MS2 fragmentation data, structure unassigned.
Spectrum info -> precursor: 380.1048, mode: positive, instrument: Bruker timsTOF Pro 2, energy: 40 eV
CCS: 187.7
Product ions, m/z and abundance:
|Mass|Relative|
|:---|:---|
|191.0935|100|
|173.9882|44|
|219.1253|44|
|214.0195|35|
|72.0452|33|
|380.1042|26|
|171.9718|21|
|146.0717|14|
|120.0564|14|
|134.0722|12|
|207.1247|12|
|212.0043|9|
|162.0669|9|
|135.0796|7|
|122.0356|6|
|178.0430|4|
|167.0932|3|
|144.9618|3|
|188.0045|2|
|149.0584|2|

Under [M+H]+, neutral M equals 380.1048 - 1.0073 = 379.0975 Da.
Q: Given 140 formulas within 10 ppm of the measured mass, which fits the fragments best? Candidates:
C13H14FN9O2S 0.0 ppm, 100%
C14H20Cl2FN5O2 -0.8 ppm, 100%
C17H19Cl2N5O +2.3 ppm, 100%
C12H21N5O5S2 -2.3 ppm, 100%
Fragment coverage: C17H19Cl2N5O equals C12H21N5O5S2. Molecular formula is C17H19Cl2N5O (+2.3 ppm, RDBE 10).
With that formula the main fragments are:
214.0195 C10H10Cl2N+, loss of C7H10N4O
191.0935 C9H11N4O+, loss of C8H9Cl2N
173.9882 C7H6Cl2N+, loss of C10H14N4O
171.9718 C7H4Cl2N+, loss of C10H16N4O
72.0452 C3H6NO+, loss of C14H14Cl2N4
Structure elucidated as c1cc(N2CCC(Nc3ccc(C(=O)N(C)C)nn3)C2)c(Cl)cc1Cl; its formula is C17H19Cl2N5O.
